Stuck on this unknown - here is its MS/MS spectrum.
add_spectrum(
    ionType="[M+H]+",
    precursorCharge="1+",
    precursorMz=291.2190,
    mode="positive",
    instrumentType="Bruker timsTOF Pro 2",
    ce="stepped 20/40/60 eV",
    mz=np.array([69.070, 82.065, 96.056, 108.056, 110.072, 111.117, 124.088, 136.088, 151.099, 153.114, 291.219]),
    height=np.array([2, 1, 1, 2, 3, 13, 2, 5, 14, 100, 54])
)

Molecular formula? C16H26N4O. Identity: 1-[(1s,4r)-4-ethylcyclohexanecarbonyl]-4-(4H-1,2,4-triazol-3-yl)piperidine. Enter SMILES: CCC1CCC(C(=O)N2CCC(c3nnc[nH]3)CC2)CC1.
